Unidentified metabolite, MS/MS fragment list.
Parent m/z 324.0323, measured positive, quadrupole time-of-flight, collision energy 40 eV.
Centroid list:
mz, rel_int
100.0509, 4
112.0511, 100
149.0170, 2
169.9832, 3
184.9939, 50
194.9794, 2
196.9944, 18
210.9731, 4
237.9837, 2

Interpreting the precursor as [M+H]+ gives M = 324.0323 - 1.0073, i.e. 323.0250 Da.
83 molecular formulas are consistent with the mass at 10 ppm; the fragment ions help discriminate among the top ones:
C9H13N3O6S2 +1.4 ppm, 100%
C12H10ClN5O2S +2.0 ppm, 100%
C11H10N5O3PS +2.6 ppm, 100%
C10H9N7O2S2 -2.8 ppm, 100%
C10H6FN7O3S +4.1 ppm, 100%
Fragment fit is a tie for C12H10ClN5O2S and C9H13N3O6S2. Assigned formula C12H10ClN5O2S (+2.0 ppm, RDBE 10).
Main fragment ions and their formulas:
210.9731 C8H4ClN2OS+, loss of C4H7N3O
196.9944 C8H6ClN2S+, loss of C4H5N3O2
184.9939 C7H6ClN2S+, loss of C5H5N3O2
169.9832 C7H5ClNS+, loss of C5H6N4O2
112.0511 C4H6N3O+, loss of C8H5ClN2OS
100.0509 C3H6N3O+, loss of C9H5ClN2OS
Q: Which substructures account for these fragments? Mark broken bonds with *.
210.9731 *C(=O)Nc1nc2c(Cl)cccc2s1
184.9939 *Nc1nc2c(Cl)cccc2s1
169.9832 *c1nc2c(Cl)cccc2s1
112.0511 *Cn1ncn(C)c1=O
Confirmed: Cn1cnn(CC(=O)Nc2nc3c(Cl)cccc3s2)c1=O (C12H10ClN5O2S).
